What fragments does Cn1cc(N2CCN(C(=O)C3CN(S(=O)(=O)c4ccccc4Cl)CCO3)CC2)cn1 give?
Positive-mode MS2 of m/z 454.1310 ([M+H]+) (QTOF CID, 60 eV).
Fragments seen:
83.061 15 C4H7N2+
84.045 100 C4H6NO+
95.061 20 C5H7N2+
108.057 68
110.072 20 C5H8N3+
111.000 63
114.056 26 C5H8NO2+
122.072 12
123.080 16
124.088 59 C6H10N3+
136.088 31
151.099 14 C7H11N4+
158.968 34 C6H4ClOS+
167.131 60
174.962 13 C6H4ClO2S+
177.115 14
CCS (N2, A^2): 194.5
